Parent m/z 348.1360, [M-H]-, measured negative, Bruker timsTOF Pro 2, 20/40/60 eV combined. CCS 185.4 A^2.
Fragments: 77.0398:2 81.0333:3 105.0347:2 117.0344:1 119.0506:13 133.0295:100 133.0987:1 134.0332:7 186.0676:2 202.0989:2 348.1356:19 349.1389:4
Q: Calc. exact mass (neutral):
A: 349.1426
Q: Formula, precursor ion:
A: C20H18N3O3-
Q: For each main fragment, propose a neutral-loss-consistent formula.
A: 133.0295 C8H5O2-, 119.0506 C8H7O-
Q: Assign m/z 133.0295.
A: C8H5O2-
Q: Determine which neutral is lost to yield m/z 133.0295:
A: C12H13N3O
Q: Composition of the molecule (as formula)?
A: C20H19N3O3
Q: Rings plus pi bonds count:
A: 13
Q: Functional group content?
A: amide; methoxy; benzene ring; pyrazole
Q: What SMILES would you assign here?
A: COc1ccc(Cn2nccc2NC(=O)C2COc3ccccc32)cc1
